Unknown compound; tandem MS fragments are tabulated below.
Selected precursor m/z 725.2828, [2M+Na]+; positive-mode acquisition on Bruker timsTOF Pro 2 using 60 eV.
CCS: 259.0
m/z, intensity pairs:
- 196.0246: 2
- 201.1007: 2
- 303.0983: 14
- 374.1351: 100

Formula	C16H22ClN5O2
Smiles	Clc1c(C(=O)NC2CCC(Cc3nnc(CC)o3)C2)nn(C)c1C
